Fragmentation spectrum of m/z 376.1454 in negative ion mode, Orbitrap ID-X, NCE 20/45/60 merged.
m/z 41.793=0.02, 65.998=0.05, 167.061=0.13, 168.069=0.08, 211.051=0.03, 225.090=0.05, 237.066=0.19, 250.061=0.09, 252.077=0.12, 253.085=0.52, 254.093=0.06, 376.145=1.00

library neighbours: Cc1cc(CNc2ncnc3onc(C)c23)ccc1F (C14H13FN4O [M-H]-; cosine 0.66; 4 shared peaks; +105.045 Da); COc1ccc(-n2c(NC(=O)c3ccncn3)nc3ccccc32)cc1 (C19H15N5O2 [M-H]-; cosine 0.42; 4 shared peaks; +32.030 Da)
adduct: [M-H]-
neutral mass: 377.1540
formula: C22H20FN3O2
fragments: 254.093 C14H12N3O2-, 253.085 C14H11N3O2-, 252.077 C14H10N3O2-, 250.061 C14H8N3O2-, 237.066 C14H9N2O2-, 168.069 C11H8N2-, 167.061 C11H7N2-, 65.998 C3NO-
groups: imide; benzene ring; indole; aryl fluoride
name: IM-12
smiles: c1(CCNC2=C(c3c(C)[nH]c4ccccc34)C(=O)N(C)C2=O)ccc(F)cc1
